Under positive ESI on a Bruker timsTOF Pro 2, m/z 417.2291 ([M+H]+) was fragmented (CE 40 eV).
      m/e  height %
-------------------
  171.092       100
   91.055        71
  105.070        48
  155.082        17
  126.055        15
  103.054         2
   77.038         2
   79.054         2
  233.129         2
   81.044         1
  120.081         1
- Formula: C25H28N4O2
- What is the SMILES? CC(c1ccccc1)N1CC(C(=O)N(C)Cc2cnn(Cc3ccccc3)c2)CC1=O
